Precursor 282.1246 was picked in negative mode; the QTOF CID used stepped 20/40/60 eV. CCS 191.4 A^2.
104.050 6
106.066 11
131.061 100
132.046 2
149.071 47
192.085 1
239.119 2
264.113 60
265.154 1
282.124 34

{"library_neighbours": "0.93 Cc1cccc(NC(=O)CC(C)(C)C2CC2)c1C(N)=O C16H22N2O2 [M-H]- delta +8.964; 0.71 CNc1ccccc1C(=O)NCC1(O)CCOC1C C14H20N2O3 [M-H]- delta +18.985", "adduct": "[M-H]-", "neutral_mass": "283.1321", "formula": "C16H17N3O2", "rdbe": "10", "smiles": "Cc1cccc(NC(=O)CCc2ccncc2)c1C(N)=O"}
